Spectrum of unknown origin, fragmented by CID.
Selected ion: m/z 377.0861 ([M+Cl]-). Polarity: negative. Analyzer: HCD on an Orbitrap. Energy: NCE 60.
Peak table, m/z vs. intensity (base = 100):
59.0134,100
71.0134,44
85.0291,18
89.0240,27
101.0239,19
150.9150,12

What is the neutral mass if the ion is [M+Cl]-? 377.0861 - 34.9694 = 342.1167 Da.
Of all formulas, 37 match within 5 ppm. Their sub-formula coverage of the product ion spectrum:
C13H26O6S2 -1.1 ppm, 95%
C12H22O11 +1.4 ppm, 95%
C13H18N4O7 -2.5 ppm, 95%
Tied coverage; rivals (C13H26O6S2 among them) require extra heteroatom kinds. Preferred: C12H22O11, +1.4 ppm, RDBE 2.
Taking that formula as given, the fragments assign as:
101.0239 C4H5O3-, loss of C8H17ClO8
89.0240 C3H5O3-, loss of C9H17ClO8
85.0291 C4H5O2-, loss of C8H17ClO9
71.0134 C3H3O2-, loss of C9H19ClO9
59.0134 C2H3O2-, loss of C10H19ClO9; acetate or sugar cross-ring ion
Chemical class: Lipids and lipid-like molecules > Fatty Acyls > Fatty acyl glycosides
The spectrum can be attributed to Melibiose, pure, C12H22O11, O=CC(O)C(O)C(O)C(O)COC1OC(CO)C(O)C(O)C1O.
